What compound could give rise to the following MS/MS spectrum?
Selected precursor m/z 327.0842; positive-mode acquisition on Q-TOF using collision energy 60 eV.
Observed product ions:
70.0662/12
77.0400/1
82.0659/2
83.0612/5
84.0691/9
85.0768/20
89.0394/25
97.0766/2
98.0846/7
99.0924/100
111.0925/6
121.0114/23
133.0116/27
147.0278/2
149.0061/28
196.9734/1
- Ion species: [M+H]+
- What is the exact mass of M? 326.0759
- What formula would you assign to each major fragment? 133.0116 C8H5S+, 99.0924 C5H11N2+, 85.0768 C4H9N2+, 84.0691 C4H8N2+, 70.0662 C4H8N+
- Which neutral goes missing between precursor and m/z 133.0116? C6H14N2O3S
- Which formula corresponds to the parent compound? C14H18N2O3S2
- Which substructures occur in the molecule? alcohol, tertiary amine, sulfonamide, benzene ring, piperazine, thiophene
- Translate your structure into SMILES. CN1CCN(S(=O)(=O)c2csc3ccccc23)C(CO)C1
